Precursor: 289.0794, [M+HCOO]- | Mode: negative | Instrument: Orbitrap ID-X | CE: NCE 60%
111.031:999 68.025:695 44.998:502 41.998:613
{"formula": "C8H12N4O5", "fragments": "111.031 C3H3N4O-, 68.025 C2H2N3-, 41.998 CNO-", "class": "Nucleosides, nucleotides, and analogues > Triazole ribonucleosides and ribonucleotides", "groups": "amide; alcohol", "smiles": "NC(=O)c1ncn(C2OC(CO)C(O)C2O)n1", "name": "ribavirin", "main_family": "Trichocomaceae"}
